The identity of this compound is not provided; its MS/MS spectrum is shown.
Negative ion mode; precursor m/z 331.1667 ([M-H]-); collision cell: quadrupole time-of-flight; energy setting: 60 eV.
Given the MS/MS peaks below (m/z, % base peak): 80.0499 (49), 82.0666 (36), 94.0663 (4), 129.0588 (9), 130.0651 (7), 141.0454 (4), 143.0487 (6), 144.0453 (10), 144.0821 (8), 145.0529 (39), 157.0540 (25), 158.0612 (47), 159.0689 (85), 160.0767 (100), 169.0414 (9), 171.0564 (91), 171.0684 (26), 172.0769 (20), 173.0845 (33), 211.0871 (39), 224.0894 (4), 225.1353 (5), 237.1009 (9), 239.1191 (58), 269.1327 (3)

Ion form [M-H]-; neutral M computed as 331.1667 + 1.0073 = 332.1740.
Mass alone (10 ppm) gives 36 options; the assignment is C18H24N2O4, error +1.1 ppm, RDBE 8.
Main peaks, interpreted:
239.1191 C15H15N2O-, loss of C3H8O3
171.0564 C10H7N2O-, loss of C8H16O3
160.0767 C10H10NO-, loss of C8H13NO3
159.0689 C10H9NO-, loss of C8H14NO3
80.0499 C5H6N-, loss of C13H17NO4
Our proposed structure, COCC1(C(=O)O)CCCN1Cc1ccc2c(c1)CCC(=O)N2C, matches the formula C18H24N2O4.
